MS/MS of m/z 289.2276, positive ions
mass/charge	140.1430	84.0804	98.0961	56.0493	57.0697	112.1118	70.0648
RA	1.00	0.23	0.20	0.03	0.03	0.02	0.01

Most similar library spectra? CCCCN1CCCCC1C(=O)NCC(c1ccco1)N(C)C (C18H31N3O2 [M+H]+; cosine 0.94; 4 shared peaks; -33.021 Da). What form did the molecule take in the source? [M+H]+. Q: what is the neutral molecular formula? C18H28N2O. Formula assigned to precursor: C18H29N2O+. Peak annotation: 140.1430 C9H18N+; 98.0961 C6H12N+; 84.0804 C5H10N+; 56.0493 C3H6N+. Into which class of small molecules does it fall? Amino acids, peptides, and analogues. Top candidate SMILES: CCCCN1CCCCC1C(=O)Nc1c(C)cccc1C. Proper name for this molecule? Levobupivacaine. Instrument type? Orbitrap ID-X. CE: 60% (normalized).
